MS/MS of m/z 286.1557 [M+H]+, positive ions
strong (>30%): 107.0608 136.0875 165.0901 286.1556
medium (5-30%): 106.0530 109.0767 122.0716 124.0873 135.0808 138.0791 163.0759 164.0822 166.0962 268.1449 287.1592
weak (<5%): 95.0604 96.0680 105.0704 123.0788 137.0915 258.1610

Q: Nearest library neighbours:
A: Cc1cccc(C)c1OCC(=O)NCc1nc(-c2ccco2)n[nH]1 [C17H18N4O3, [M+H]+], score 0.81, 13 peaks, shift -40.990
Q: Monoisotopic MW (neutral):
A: 285.1477
Q: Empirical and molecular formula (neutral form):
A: C16H19N3O2
Q: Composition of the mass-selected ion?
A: C16H20N3O2+
Q: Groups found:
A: amide; benzene ring; pyrazole
Q: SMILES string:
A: Cc1cccc(C)c1OCC(=O)N1CCc2[nH]ncc2C1
Q: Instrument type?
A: Bruker timsTOF Pro 2
Q: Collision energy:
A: 20 eV
Q: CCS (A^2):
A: 174.7
